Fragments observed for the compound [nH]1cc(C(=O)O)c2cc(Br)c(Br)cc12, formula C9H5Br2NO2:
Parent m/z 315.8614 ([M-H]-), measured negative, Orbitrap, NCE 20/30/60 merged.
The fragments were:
* 78.9185 -> 1.00 (Br-),
* 271.8712 -> 0.77 (C8H4Br2N-),
* 315.8606 -> 0.56 (C9H4Br2NO2-)
